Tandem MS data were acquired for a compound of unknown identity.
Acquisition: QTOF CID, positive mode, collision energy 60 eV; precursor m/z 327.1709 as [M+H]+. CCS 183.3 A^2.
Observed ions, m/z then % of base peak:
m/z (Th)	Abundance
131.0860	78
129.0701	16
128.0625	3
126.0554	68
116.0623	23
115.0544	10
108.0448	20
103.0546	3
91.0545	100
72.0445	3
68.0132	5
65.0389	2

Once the [M+H]+ adduct is accounted for, M = 327.1709 - 1.0073 = 326.1636 Da.
10 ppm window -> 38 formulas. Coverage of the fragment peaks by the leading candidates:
C16H23FN2O4 -1.7 ppm, 100%
C19H22N2O3 +1.8 ppm, 100%
C13H23N6O2P +4.9 ppm, 100%
Tied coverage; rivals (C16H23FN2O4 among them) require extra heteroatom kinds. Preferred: C19H22N2O3, +1.8 ppm, RDBE 10.
So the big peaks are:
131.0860 C10H11+, loss of C9H12N2O3
126.0554 C6H8NO2+, loss of C13H15NO
116.0623 C9H8+, loss of C10H15N2O3
108.0448 C6H6NO+, loss of C13H17NO2
91.0545 C7H7+, loss of C12H16N2O3; benzyl/tropylium
Best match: 3-(4-hydroxy-6-methyl-2-oxo-1,2-dihydropyridin-1-yl)-N-(2-methyl-2,3-dihydro-1H-inden-1-yl)propanamide (C19H22N2O3), SMILES Cc1cc(O)cc(=O)n1CCC(=O)NC1c2ccccc2CC1C
Stereochemistry: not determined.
